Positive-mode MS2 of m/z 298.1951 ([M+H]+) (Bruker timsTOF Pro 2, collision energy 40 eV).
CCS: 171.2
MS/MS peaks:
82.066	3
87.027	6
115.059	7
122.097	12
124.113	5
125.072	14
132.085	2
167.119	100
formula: C15H27N3OS
smiles: C1CSC(C)(C)CN1C(=O)NCC1CCN(C2CC2)C1
